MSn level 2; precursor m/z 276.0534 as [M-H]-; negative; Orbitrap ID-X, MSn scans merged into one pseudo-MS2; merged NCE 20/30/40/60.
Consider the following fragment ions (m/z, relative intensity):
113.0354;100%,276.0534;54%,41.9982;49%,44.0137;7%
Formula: C13H12ClN3O2
Class: Imidazolidines
Name: Necrostatin 2
Smiles: CN1C(=O)NC(Cc2c[nH]c3c(Cl)cccc23)C1=O
